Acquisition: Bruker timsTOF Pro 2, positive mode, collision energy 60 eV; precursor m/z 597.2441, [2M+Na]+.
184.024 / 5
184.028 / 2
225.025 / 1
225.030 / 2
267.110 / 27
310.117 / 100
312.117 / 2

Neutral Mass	287.1270
Formula	C15H17N3O3
Fragments	310.117 C15H17N3NaO3+
Groups	amide; benzene ring; piperidine
Smiles	c1nnc(-c2ccccc2OCC(=O)N2CCCCC2)o1
Name	2-[2-(1,3,4-oxadiazol-2-yl)phenoxy]-1-(piperidin-1-yl)ethan-1-one
